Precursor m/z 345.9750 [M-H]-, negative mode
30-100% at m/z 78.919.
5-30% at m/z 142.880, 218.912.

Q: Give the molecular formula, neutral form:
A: C12H14BrNO4S
Q: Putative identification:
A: 1-(2-bromobenzenesulfonyl)-3-methylpyrrolidine-2-carboxylic acid
Q: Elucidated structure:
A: c1ccc(Br)c(S(=O)(=O)N2CCC(C)C2C(=O)O)c1
Q: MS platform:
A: Bruker timsTOF Pro 2
Q: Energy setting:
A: 40 eV
Q: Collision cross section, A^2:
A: 165.0
